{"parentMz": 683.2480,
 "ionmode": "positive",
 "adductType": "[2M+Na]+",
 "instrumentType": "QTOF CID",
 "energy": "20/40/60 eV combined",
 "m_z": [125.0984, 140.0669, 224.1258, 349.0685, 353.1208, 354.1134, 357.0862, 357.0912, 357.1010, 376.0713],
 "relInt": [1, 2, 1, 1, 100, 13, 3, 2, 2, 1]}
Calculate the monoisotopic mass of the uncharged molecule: 330.1292
Give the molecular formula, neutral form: C17H16F2N4O
Best-matching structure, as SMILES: Cc1nnc(C23CCCC2CN(c2c(F)cc(C#N)cc2F)C3)o1
